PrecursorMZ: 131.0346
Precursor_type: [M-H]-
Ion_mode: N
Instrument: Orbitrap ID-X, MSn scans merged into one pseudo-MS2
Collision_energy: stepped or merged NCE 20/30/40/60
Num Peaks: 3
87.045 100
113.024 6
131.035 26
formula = C5H8O4
precursor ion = C5H7O4-
fragments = 113.024 C5H5O3-; 87.045 C4H7O2-
neutral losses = H2O (water) to 113.024; CO2 (carbon dioxide) to 87.045
class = Fatty acids and conjugates
np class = Fatty acids; Fatty Acids and Conjugates
groups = carboxylic acid
smiles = CC(CC(=O)O)C(=O)O
name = 2-Methylsuccinic acid
reported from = Aloe africana
